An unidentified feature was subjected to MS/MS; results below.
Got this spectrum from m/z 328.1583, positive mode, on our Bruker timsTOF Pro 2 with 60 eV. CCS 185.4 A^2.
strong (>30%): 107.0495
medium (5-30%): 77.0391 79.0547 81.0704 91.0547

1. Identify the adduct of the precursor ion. [M+H]+
2. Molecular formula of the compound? C16H25NO4S
3. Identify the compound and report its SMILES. COC1CCCCC1NCc1ccc(S(=O)(=O)CCO)cc1
